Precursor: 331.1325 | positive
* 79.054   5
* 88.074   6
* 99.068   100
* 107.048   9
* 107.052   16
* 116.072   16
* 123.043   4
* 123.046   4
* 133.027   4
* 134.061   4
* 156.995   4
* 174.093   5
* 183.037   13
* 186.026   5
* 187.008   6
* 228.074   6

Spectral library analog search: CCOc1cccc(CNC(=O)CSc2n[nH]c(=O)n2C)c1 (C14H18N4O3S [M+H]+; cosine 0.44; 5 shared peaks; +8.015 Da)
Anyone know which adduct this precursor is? [M+H]+
Write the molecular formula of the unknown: C14H22N2O5S
Functional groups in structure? amide; alcohol; sulfonamide; benzene ring
SMILES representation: CC(C)NS(=O)(=O)c1ccc(OCC(=O)NCCCO)cc1
Can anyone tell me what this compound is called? N-(3-hydroxypropyl)-2-{4-[(propan-2-yl)sulfamoyl]phenoxy}acetamide
Instrument: Bruker timsTOF Pro 2
Energy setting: 40 eV
Collision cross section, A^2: 178.7
